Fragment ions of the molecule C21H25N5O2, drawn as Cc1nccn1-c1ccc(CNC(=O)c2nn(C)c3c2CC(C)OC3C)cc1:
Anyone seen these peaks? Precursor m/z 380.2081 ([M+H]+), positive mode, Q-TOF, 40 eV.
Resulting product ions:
380.209[57.0] [C21H26N5O2+]
336.183[100.0] [C19H22N5O+]
309.159[2.5]
214.098[18.8] [C12H12N3O+]
186.103[4.1] [C11H12N3+]
172.099[3.9] [C11H12N2+]
171.092[6.0] [C11H11N2+]
149.071[4.5] [C8H9N2O+]
130.065[5.1] [C9H8N+]
123.093[3.2] [C7H11N2+]
